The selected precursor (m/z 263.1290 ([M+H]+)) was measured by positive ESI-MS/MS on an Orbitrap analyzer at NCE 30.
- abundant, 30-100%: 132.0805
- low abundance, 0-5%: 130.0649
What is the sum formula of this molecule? C16H14N4. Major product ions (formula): 132.0805 C9H10N+. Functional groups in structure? nitrile, pyridine. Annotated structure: c1cc(C2=CCCN(c3cccc(C#N)n3)C2)ccn1.
